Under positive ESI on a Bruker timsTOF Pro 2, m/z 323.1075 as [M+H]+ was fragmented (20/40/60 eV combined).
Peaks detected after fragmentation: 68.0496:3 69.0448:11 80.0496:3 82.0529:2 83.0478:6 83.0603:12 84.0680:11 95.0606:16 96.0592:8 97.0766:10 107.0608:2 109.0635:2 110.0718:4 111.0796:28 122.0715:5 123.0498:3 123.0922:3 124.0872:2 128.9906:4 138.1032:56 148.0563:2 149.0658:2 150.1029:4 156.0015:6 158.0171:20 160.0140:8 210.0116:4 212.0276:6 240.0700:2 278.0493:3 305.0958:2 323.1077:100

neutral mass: 322.0997
precursor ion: C15H17ClFN4O+
fragments: 158.0171 C7H6ClFN+; 97.0766 C5H9N2+; 95.0606 C5H7N2+; 83.0603 C4H7N2+; 69.0448 C3H5N2+
formula: C15H16ClFN4O
rdbe: 9
groups: lactam, aniline nitrogen, benzene ring, pyrazole, aryl fluoride, aryl chloride
smiles: CCn1cc(NC2CCN(c3ccc(F)c(Cl)c3)C2=O)cn1
